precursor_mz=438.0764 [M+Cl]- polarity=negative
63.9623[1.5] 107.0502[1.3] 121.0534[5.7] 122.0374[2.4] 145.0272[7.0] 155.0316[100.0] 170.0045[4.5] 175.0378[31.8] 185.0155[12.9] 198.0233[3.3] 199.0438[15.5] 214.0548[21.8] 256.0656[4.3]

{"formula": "C18H20F3NO4S", "fragments": "256.0656 C11H14NO4S-, 214.0548 C9H12NO3S-, 199.0438 C9H11O3S-, 198.0233 C8H8NO3S-, 175.0378 C8H6F3O-, 155.0316 C8H5F2O-, 145.0272 C7H4F3-", "smiles": "CCOc1ccc(S(=O)(=O)NCC(O)c2ccc(C(F)(F)F)cc2)cc1C", "instrument": "Orbitrap ID-X", "collision_energy": "NCE 60%"}
